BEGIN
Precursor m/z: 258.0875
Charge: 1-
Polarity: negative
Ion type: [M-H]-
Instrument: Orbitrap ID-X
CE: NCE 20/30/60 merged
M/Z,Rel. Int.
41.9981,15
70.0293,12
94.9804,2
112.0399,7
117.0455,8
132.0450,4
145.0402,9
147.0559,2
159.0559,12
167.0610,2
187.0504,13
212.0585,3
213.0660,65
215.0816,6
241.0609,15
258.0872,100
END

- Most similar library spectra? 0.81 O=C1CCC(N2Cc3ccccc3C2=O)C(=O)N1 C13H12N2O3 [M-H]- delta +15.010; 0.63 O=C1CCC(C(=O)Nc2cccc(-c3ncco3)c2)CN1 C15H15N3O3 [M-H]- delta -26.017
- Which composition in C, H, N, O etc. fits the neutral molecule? C13H13N3O3
- What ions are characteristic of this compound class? 41.9981 = cyanate
- Predicted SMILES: C1CC(=O)NC(=O)C1N1Cc2c(N)cccc2C1=O
- Name: Lenalidomide
